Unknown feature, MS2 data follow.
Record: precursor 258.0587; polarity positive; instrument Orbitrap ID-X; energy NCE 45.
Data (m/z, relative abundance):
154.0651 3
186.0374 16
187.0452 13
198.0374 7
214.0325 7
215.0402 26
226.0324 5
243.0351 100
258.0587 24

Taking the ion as [M+H]+, the neutral mass is 258.0587 - 1.0073 = 257.0514 Da.
11 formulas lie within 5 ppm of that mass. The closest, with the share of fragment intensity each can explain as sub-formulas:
C6H13ClFN5OS +0.3 ppm, 78%
C8H10F3NO5 +1.2 ppm, 99%
C14H11NO2S +1.5 ppm, 100%
With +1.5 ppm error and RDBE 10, C14H11NO2S fits the fragments better than the alternatives.
Subformula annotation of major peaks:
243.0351 C13H9NO2S+, loss of a methyl radical (CH3)
226.0324 C13H8NOS+, loss of methanol (CH4O)
215.0402 C12H9NOS+, loss of C2H3O
214.0325 C12H8NOS+, loss of C2H4O
198.0374 C12H8NS+, loss of C2H4O2
Fragments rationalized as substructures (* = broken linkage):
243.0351 *Oc1cc(-c2nc3ccccc3s2)ccc1O
226.0324 *c1cc(-c2nc3ccccc3s2)ccc1O
These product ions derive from c1ccc2nc(-c3ccc(O)c(OC)c3)sc2c1, molecular formula C14H11NO2S.
Compound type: Methoxyphenols
